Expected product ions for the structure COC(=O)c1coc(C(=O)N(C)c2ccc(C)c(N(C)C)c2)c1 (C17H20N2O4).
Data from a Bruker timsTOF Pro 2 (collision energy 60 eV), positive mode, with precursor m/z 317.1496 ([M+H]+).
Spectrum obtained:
ion at 106.029, 27 C6H4NO+ / ion at 134.024, 13 C7H4NO2+ / ion at 144.082, 22 C10H10N+ / ion at 145.089, 15 C10H11N+ / ion at 158.097, 14 / ion at 166.050, 24 C8H8NO3+ / ion at 171.092, 54 C11H11N2+ / ion at 185.108, 14 / ion at 186.115, 12 / ion at 199.087, 100 / ion at 213.103, 27 C13H13N2O+ / ion at 214.110, 17
Collision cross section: 183.9
